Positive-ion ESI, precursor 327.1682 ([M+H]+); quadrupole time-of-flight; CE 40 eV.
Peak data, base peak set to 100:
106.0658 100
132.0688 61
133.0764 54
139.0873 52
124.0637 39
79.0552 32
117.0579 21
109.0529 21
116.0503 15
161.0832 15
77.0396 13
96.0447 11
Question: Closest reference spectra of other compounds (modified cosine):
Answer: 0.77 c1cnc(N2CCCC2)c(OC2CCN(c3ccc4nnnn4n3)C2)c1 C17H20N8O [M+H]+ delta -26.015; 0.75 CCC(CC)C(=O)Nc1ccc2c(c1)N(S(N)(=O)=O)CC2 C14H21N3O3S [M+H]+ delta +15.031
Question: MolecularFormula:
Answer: C15H18N8O
Question: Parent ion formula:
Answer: C15H19N8O+
Question: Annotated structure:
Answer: CN(C)c1ncccc1OC1CCN(c2ccc3nnnn3n2)C1
Question: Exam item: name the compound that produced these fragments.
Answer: N,N-dimethyl-3-[(1-{[1,2,3,4]tetrazolo[1,5-b]pyridazin-6-yl}pyrrolidin-3-yl)oxy]pyridin-2-amine
